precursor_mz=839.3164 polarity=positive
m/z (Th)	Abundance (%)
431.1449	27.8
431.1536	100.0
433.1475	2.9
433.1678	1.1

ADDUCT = [2M+Na]+
FORMULA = C22H24N4O2S
PRECURSOR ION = C44H48N8NaO4S2+
INSTRUMENT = Bruker timsTOF Pro 2
COLLISION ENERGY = 60 eV
CCS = 279.3
